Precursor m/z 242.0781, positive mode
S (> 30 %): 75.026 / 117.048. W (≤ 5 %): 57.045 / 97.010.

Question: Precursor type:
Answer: [M+H]+
Question: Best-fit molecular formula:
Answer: C10H15N3S2
Question: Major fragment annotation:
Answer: 117.048 C4H9N2S+, 97.010 C5H5S+, 57.045 C2H5N2+
Question: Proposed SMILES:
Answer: CCSC1=NCN(Cc2cccs2)CN1
Question: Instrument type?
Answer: Orbitrap ID-X
Question: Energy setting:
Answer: NCE 20%
